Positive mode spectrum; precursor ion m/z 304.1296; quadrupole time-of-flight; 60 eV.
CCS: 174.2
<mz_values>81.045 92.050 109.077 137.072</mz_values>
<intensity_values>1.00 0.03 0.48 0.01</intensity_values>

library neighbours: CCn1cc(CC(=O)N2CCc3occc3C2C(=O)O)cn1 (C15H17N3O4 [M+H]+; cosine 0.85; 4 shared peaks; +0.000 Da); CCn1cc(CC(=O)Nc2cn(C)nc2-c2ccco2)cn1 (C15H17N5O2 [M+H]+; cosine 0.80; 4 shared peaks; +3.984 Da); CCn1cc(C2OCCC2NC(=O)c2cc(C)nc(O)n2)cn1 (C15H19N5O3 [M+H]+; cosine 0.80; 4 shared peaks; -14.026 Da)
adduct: [M+H]+
candidate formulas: C15H17N3O4 (+1.4 ppm), C11H21F3NO3P (+4.0 ppm), C9H19F2N3O6 (-6.2 ppm); 37 CHNOPSFCl formulas within 10 ppm
formula: C15H17N3O4
fragments: 109.077 C6H9N2+; 81.045 C4H5N2+
smiles: CCn1ccc(CC(=O)Nc2cccc(OCC(=O)O)c2)n1
